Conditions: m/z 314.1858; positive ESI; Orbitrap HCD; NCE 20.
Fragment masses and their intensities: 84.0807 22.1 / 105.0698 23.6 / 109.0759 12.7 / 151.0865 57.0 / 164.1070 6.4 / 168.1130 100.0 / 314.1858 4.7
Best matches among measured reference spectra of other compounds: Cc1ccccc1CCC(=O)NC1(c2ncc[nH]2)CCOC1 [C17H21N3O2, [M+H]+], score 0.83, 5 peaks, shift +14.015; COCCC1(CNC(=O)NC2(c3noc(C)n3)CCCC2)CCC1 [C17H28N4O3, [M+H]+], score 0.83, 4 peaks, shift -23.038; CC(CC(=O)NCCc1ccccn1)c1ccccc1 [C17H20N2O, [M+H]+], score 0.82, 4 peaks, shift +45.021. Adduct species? [M+H]+. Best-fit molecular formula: C18H23N3O2. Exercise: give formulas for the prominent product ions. 168.1130 C8H14N3O+, 151.0865 C8H11N2O+, 109.0759 C6H9N2+, 105.0698 C8H9+, 84.0807 C5H10N+. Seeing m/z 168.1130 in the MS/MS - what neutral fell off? C10H10O. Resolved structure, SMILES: Cc1nc(C2(NC(=O)CC(C)c3ccccc3)CCCC2)no1.
